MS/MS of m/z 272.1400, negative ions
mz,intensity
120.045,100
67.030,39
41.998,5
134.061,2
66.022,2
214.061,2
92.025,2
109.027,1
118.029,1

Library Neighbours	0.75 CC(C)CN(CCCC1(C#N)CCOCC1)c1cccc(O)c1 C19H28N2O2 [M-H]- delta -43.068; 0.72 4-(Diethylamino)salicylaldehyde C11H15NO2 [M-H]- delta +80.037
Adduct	[M-H]-
Formula	C15H19N3O2
Fragments	67.030 C3H3N2-, 41.998 CNO-
Rdbe	8
Smiles	CC(C)Oc1ccc(C(C)NC(=O)c2cn[nH]c2)cc1
Instrument	Orbitrap ID-X
Collision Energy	60% (normalized)
